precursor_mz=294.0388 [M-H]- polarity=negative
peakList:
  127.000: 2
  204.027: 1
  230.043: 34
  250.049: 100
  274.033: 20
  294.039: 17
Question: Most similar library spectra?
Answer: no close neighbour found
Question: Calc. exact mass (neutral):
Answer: 295.0456
Question: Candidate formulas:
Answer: C14H8F3NO3 (+1.5 ppm), C10H15FNO4PS (+5.9 ppm), C6H13ClF3N5OS (-7.0 ppm); 61 CHNOPSFCl formulas within 10 ppm
Question: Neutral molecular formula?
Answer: C14H8F3NO3
Question: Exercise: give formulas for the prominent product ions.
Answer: 274.033 C14H6F2NO3-; 250.049 C13H7F3NO-; 230.043 C13H6F2NO-
Question: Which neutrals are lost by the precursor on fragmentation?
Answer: FH (hydrogen fluoride) to 274.033, CO2 (carbon dioxide) to 250.049
Question: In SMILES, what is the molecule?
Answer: c1c(C(=O)O)cccc1C(=O)Nc1cc(F)c(F)cc1F
Question: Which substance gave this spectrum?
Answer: 3-[(2,4,5-trifluorophenyl)carbamoyl]benzoic acid
Question: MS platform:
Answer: Bruker timsTOF Pro 2
Question: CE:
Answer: 20 eV
Question: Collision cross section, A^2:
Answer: 165.9
